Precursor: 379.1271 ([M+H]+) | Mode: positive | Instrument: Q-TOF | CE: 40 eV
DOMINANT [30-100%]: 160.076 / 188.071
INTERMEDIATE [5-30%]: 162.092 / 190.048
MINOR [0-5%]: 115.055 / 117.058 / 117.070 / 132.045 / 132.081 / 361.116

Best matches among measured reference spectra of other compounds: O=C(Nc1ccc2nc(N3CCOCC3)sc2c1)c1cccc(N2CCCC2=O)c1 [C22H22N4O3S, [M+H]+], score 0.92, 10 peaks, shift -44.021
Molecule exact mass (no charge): 378.1191
Best-fit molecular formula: C19H17F3N2O3
Structure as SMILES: O=C(Nc1ccc(OCC(F)(F)F)cc1)c1cccc(N2CCCC2=O)c1
